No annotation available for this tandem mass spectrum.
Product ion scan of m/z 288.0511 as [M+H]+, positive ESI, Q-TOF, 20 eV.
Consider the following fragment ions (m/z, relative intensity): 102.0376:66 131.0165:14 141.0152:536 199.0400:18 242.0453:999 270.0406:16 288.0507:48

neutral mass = 287.0428
precursor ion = C12H12F2NO3S+
fragments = 242.0453 C11H10F2NOS+; 141.0152 C7H3F2O+; 102.0376 C4H8NS+
neutral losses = CH2O2 (formic acid (or H2O + CO)) to 242.0453
formula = C12H11F2NO3S
rdbe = 7
groups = carboxylic acid; amide; thioether; benzene ring; aryl fluoride
smiles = O=C(NC1(C(=O)O)CCSC1)c1cc(F)ccc1F
name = 3-(2,5-difluorobenzamido)thiolane-3-carboxylic acid
